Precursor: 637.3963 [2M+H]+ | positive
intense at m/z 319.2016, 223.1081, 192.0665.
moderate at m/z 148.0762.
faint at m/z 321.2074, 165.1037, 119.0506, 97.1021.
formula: C18H26N2O3
groups: amide; benzene ring
smiles: CNC(=O)c1cccc(CNC(=O)COC2CCCCC2C)c1
instrument: Bruker timsTOF Pro 2
collision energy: 20/40/60 eV combined
ccs: 260.1
